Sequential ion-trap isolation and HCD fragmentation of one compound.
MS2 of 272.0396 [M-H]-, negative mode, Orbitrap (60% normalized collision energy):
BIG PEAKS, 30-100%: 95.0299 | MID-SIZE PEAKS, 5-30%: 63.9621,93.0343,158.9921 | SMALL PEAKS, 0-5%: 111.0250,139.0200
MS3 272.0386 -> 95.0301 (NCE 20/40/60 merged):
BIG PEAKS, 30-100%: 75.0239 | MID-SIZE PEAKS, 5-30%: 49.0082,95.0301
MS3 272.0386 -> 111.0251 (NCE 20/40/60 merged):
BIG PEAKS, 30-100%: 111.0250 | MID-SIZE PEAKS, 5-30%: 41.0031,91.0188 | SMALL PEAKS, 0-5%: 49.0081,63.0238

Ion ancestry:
C11H11FNO4S- -(C5H7NO4S)-> C6H4F-
Formula: C11H12FNO4S
Name: 1-[(4-fluorophenyl)sulfonyl]-2-pyrrolidinecarboxylic acid
Smiles: O=C(O)C1CCCN1S(=O)(=O)c1ccc(F)cc1
